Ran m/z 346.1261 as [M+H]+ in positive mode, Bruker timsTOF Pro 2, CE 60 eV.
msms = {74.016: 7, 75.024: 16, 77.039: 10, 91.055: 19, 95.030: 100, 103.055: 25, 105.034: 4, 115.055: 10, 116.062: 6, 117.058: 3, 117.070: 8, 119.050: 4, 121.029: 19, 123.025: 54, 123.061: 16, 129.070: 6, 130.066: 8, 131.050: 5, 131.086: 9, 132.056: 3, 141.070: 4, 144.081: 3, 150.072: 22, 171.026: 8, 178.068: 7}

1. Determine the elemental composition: C19H17F2NO3
2. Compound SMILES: O=C(c1ccccc1OC(F)F)N1CCC2(C1)OCc1ccccc12
